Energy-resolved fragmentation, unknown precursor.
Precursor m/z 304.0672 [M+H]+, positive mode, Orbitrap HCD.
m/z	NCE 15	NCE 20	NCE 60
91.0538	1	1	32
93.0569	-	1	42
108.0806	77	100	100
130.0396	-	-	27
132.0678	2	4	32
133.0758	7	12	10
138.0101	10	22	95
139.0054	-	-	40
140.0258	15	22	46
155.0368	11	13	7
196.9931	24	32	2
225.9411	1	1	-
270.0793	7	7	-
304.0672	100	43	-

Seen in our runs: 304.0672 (C15H15ClN3S+) tops the low-energy scan, 108.0806 (C7H10N+) tops the high-energy scan.
1. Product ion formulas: 196.9931 C8H6ClN2S+, 155.0368 C7H8ClN2+, 140.0258 C7H7ClN+, 138.0101 C7H5ClN+, 108.0806 C7H10N+, 93.0569 C6H7N+, 91.0538 C7H7+
2. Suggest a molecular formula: C15H14ClN3S
3. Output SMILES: Cc1ccc(NC(=S)NN=Cc2ccccc2Cl)cc1
